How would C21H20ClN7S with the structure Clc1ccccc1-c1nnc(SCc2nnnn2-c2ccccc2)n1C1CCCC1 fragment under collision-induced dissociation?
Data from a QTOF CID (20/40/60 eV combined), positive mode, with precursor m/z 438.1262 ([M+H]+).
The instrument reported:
131.0610:100 77.0387:22 138.0112:22 212.0051:22 224.0050:20 165.0222:19 438.1263:17 104.0498:11 292.0674:10 370.0632:9 280.0673:7 163.0332:5
CCS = 206.0
